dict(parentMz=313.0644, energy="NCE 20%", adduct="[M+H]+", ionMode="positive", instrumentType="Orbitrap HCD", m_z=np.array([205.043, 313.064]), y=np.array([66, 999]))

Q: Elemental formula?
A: C16H12N2O3S
Q: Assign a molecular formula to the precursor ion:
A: C16H13N2O3S+
Q: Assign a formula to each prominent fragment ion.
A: 205.043 C10H9N2OS+
Q: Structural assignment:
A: O=C(Nc1ccc2ncsc2c1)C1COc2ccccc2O1
